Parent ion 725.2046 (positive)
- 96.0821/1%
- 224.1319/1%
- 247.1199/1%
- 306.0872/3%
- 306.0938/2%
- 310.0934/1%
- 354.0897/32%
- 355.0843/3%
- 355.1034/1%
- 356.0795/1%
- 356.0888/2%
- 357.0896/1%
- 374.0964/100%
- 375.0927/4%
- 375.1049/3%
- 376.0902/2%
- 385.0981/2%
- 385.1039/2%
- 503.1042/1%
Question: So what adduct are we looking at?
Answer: [2M+Na]+
Question: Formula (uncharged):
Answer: C13H19F2N3O4S
Question: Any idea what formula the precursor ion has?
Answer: C26H38F4N6NaO8S2+
Question: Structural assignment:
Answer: Cc1nn(C)c(S(=O)(=O)N2CCCC(C)C2C(=O)O)c1C(F)F
Question: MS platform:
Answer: Bruker timsTOF Pro 2
Question: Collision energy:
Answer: stepped 20/40/60 eV
Question: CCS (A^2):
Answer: 249.0
